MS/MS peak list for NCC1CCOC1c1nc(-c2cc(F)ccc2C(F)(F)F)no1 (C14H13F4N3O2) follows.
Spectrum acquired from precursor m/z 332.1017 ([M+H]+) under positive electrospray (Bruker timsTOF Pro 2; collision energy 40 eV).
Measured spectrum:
217.0390:999 163.0169:79 71.0497:56 109.0765:28 190.0273:24 205.0382:20 100.0760:20
